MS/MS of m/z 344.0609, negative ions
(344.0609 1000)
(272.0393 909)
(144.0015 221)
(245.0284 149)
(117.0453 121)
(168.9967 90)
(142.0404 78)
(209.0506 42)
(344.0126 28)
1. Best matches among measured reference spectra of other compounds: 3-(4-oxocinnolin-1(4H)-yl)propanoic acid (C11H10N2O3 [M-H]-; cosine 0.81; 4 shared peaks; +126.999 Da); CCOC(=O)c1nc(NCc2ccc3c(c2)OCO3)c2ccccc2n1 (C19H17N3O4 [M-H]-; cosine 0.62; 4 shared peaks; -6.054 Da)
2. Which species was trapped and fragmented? [M-H]-
3. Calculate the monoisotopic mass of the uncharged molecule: 345.0680
4. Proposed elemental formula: C17H13ClFN3O2
5. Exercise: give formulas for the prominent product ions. 272.0393 C14H8ClFN3-; 144.0015 C6H4ClFN-; 142.0404 C8H4N3-
6. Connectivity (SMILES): CCOC(=O)c1nc(Nc2ccc(F)c(Cl)c2)c2ccccc2n1
7. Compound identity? ethyl 4-[(3-chloro-4-fluorophenyl)amino]quinazoline-2-carboxylate
8. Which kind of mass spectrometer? Orbitrap ID-X
9. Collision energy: NCE 20/45/60 merged
